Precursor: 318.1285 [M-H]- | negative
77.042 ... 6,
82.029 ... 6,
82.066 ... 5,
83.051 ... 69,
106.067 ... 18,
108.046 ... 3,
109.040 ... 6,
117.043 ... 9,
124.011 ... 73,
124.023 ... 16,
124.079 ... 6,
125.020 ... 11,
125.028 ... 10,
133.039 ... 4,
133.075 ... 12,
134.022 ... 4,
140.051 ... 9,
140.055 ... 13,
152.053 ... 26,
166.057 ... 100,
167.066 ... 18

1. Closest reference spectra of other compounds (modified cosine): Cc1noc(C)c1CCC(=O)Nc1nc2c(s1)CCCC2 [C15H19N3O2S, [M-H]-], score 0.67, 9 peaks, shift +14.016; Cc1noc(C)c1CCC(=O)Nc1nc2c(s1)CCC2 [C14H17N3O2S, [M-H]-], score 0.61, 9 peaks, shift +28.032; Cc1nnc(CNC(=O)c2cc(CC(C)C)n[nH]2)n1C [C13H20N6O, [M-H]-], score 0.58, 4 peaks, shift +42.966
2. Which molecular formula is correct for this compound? C16H21N3O2S
3. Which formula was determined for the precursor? C16H20N3O2S-
4. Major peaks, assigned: 166.057 C8H10N2S-; 152.053 C8H10NS-; 124.011 C5H4N2S-
5. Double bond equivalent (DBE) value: 8
6. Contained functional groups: amide, thiazole
7. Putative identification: 3-(3,5-dimethyl-1,2-oxazol-4-yl)-N-(6-methyl-4,5,6,7-tetrahydro-1,3-benzothiazol-2-yl)propanamide
8. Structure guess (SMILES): Cc1noc(C)c1CCC(=O)Nc1nc2c(s1)CC(C)CC2
9. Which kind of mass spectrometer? Bruker timsTOF Pro 2
10. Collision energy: 60 eV
11. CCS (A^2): 183.3
